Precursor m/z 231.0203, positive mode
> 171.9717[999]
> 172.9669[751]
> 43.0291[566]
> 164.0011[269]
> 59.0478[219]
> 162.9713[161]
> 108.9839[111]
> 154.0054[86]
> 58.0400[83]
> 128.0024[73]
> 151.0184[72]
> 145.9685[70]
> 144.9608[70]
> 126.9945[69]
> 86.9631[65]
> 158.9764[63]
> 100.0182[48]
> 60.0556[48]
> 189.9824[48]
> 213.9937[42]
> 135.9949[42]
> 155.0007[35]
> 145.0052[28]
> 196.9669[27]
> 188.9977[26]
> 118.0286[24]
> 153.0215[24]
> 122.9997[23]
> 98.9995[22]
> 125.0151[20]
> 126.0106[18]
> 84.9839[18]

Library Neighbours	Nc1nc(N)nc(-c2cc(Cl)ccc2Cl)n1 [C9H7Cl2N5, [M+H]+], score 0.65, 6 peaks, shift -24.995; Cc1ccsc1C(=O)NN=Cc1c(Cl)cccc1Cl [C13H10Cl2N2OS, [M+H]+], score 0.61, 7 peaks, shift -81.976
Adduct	[M+H]+
Neutral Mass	230.0126
Candidate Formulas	C12H7O3P (-1.1 ppm), C8H8Cl2N4 (+1.8 ppm), C5H9Cl2FN4O (-3.1 ppm), C7H7F4O2P (+4.5 ppm); 13 CHNOPSFCl formulas within 5 ppm
Formula	C8H8Cl2N4
Rdbe	6
Groups	guanidine; benzene ring; aryl chloride
Smiles	NC(N)=NN=Cc1cccc(Cl)c1Cl
Instrument	Orbitrap ID-X
Collision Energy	NCE 60%
